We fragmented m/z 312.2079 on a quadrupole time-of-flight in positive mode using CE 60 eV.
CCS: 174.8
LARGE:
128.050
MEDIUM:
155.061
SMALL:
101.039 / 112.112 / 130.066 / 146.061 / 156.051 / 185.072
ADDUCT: [M+H]+
FORMULA: C19H25N3O
FRAGMENTS: 155.061 C10H7N2+, 128.050 C9H6N+
GROUPS: amide, tertiary amine, benzene ring, pyridine, piperidine
SMILES: CC1CCN(CCCNC(=O)c2nccc3ccccc23)CC1
